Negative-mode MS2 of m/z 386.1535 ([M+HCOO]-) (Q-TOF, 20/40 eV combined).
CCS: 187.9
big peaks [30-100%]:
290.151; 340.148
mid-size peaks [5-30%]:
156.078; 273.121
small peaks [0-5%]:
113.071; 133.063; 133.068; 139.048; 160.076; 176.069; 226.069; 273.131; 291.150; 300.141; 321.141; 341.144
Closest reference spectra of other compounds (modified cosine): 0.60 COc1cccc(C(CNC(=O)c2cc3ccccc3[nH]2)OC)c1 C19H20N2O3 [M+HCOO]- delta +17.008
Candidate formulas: C16H21F2N3O3 (+0.6 ppm), C10H23N5O8 (+1.9 ppm), C19H20FN3O2 (+3.9 ppm), C12H28N3O4PS (+4.3 ppm), C14H18F3N7 (-6.7 ppm); 44 CHNOPSFCl formulas within 10 ppm
What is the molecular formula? C16H21F2N3O3
Structure, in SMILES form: CCC(NC(=O)N1CCN(C)C(=O)C1)c1ccccc1OC(F)F
